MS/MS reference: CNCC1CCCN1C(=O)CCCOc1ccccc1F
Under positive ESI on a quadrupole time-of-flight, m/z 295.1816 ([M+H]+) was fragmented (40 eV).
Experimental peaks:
82.0658, 8 "C5H8N+"
83.0733, 8 "C5H9N+"
84.0814, 44 "C5H10N+"
97.0892, 14 "C6H11N+"
125.0404, 7 "C7H6FO+"
125.0844, 100 "C7H11NO+"
138.0924, 3
139.0567, 3 "C8H8FO+"
152.1078, 10
264.1402, 82 "C15H19FNO2+"
Ion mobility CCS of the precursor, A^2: 162.9
